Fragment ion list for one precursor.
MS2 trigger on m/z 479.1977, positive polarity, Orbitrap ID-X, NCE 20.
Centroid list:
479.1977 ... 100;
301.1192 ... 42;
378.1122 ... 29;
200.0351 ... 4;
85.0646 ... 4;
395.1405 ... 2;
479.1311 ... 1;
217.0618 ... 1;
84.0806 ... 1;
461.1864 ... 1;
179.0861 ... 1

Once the [M+H]+ adduct is accounted for, M = 479.1977 - 1.0073 = 478.1904 Da.
How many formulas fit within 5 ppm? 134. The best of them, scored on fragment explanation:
C24H32Cl2N4O2 +0.4 ppm, 100%
C23H26N8O2S +1.0 ppm, 100%
C30H26N2O4 +2.4 ppm, 100%
Result: C30H26N2O4 (+2.4 ppm, RDBE 19). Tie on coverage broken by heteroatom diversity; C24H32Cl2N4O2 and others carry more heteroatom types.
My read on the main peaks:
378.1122 C25H16NO3+, loss of C5H11NO
301.1192 C16H17N2O4+, loss of C14H10
200.0351 C11H6NO3+, loss of C19H21NO
85.0646 C5H9O+, loss of C25H18N2O3
Correct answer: O=C(NCC1CCCO1)c1cccc(N2C(=O)C3C4c5ccccc5C(c5ccccc54)C3C2=O)c1 with formula C30H26N2O4
